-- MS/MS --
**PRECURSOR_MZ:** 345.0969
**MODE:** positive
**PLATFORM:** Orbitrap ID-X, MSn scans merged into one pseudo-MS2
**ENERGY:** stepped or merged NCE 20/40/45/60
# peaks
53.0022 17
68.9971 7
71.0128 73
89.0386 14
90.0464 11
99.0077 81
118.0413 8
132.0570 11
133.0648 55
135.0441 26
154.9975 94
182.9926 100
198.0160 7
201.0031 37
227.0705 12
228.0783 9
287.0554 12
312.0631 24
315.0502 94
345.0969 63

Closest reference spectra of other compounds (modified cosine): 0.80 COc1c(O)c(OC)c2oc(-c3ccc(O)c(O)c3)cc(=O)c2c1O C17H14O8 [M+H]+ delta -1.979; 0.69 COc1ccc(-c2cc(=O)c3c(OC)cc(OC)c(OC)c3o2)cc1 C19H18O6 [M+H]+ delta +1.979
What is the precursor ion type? [M+H]+
Chemical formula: C18H16O7
NP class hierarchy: Shikimates and Phenylpropanoids; Flavonoids
Name: Nevadensin
In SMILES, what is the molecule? COc1ccc(-c2cc(=O)c3c(O)c(OC)c(O)c(OC)c3o2)cc1
